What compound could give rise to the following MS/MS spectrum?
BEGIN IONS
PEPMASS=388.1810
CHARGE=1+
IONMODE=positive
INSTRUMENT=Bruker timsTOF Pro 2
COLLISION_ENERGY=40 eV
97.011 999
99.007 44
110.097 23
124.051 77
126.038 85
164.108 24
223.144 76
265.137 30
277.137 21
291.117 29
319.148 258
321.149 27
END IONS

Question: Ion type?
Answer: [M+H]+
Question: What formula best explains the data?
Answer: C19H25N5O2S
Question: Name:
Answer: N-[(thiophen-3-yl)methyl]-N-{6-[3-(1H-1,2,4-triazol-1-yl)propanoyl]-6-azaspiro[2.5]octan-1-yl}acetamide
Question: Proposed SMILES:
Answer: CC(=O)N(Cc1ccsc1)C1CC12CCN(C(=O)CCn1cncn1)CC2
